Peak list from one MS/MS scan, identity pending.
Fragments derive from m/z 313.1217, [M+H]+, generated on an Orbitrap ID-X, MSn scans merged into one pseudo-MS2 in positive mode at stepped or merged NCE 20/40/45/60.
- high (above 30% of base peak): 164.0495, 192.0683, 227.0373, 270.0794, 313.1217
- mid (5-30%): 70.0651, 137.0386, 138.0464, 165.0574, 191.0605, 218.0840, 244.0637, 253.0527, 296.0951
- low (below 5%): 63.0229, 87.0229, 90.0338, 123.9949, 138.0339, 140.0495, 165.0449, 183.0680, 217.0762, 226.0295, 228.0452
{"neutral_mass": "312.1142", "precursor_ion": "C17H18ClN4+", "fragments": "270.0794 C15H13ClN3+; 227.0373 C13H8ClN2+; 192.0683 C13H8N2+; 164.0495 C12H6N+; 70.0651 C4H8N+", "formula": "C17H17ClN4", "rdbe": "11", "class": "Organoheterocyclic compounds > Benzodiazepines > Dibenzodiazepines", "groups": "secondary amine, aniline nitrogen, benzene ring, piperazine, aryl chloride", "smiles": "Clc1ccc2c(c1)N=C(N1CCNCC1)c1ccccc1N2", "name": "N-Desmethylclozapine"}
